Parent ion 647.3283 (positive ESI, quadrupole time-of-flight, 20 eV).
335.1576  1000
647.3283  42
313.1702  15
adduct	[2M+Na]+
formula	C15H24N2O5
precursor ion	C30H48N4NaO10+
